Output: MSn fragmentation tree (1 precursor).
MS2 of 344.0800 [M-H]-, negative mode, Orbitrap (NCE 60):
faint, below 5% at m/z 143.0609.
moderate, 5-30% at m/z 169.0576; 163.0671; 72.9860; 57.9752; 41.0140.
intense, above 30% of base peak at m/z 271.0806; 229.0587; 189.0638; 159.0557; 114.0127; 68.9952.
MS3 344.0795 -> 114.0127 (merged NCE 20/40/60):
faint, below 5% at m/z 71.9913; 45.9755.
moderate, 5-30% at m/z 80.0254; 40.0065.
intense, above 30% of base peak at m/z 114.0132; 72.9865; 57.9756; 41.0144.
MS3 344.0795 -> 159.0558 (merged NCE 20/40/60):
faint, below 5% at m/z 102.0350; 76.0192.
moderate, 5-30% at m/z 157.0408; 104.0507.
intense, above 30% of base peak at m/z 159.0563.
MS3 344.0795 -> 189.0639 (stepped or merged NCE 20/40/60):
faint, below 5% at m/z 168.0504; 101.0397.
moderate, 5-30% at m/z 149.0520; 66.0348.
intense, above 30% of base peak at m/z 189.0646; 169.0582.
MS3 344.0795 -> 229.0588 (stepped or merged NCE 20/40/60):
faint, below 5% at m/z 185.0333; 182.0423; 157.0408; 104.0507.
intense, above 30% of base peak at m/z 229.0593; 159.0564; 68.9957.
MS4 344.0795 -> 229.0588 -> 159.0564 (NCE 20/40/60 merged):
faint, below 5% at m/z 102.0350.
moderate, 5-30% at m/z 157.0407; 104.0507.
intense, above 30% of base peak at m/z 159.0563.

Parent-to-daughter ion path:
C13H13F3N5OS- -(C10H9F3N2O)-> C3H4N3S-
C13H13F3N5OS- -(C4H6F3N3S)-> C9H7N2O-
C13H13F3N5OS- -(C5H5N3OS)-> C8H8F3N2-
FORMULA: C13H14F3N5OS
SMILES: Cc1nnc(NC(=O)Cn2nc(C(F)(F)F)c3c2CCCC3)s1
